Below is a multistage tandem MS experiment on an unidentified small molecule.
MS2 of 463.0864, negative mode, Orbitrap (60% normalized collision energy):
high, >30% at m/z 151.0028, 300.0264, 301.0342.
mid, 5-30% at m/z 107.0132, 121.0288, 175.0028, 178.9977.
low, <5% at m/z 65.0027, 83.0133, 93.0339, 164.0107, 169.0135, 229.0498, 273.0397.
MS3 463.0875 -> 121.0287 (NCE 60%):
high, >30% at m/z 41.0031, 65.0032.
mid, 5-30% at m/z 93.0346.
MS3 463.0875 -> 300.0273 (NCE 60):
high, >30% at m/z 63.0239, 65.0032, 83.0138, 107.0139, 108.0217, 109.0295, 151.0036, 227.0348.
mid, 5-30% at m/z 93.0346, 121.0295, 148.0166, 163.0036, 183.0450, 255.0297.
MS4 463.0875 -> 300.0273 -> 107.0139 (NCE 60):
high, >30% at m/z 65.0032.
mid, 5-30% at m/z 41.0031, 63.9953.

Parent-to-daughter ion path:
C21H19O12- -(C6H11O5)-> C15H8O7- -(C9H5O5)-> C6H3O2-
ADDUCT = [M-H]-
FORMULA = C21H20O12
CLASS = Phenylpropanoids and polyketides / Flavonoids
SMILES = O=c1c(O)c(-c2ccc(O)c(O)c2)oc2cc(OC3OC(CO)C(O)C(O)C3O)cc(O)c12
NAME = Quercimeritrin
